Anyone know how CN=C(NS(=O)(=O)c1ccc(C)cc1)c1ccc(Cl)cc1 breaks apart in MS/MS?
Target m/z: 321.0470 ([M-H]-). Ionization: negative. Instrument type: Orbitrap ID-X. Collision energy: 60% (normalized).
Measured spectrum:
**high (>30%)** 120.081 [C8H10N-], 63.962 [O2S-], 155.017 [C7H7O2S-]
**mid (5-30%)** 118.066 [C8H8N-], 91.055 [C7H7-]
**low (<5%)** 107.050
